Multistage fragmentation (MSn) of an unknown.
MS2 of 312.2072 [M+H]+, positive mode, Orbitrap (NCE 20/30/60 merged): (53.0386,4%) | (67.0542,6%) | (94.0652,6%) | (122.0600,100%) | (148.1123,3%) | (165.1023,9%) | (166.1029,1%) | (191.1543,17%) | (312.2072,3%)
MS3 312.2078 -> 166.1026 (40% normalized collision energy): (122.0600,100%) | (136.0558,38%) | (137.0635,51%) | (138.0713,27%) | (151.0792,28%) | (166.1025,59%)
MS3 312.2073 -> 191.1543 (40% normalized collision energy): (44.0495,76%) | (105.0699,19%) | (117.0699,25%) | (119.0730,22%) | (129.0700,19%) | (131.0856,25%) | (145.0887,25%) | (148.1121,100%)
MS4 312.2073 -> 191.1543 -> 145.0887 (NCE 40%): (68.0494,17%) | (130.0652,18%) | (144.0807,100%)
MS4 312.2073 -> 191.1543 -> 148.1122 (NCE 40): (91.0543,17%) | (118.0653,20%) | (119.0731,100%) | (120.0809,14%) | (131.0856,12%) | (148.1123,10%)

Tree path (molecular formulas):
C19H26N3O+ -(C7H7NO)-> C12H19N2+ -(C2H8N)-> C10H11N+
C19H26N3O+ -(C7H7NO)-> C12H19N2+ -(C2H5N)-> C10H14N+
- Formula: C19H25N3O
- Deduced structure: CCc1ccc(C2CN(C(=O)c3cc(C)[nH]c3C)CCN2)cc1
